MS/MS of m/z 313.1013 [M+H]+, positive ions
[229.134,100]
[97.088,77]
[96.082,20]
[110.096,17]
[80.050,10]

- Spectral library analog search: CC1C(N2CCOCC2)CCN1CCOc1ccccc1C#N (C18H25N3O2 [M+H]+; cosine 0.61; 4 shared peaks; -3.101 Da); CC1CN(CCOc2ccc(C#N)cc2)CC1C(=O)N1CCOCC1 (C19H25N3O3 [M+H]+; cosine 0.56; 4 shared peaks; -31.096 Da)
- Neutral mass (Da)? 312.0944
- Neutral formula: C14H17FN2O3S
- Structure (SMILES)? CC1(F)CCCN(S(=O)(=O)Cc2noc3ccccc23)C1
- Which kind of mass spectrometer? Bruker timsTOF Pro 2
- CE: 20 eV
- CCS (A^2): 186.6
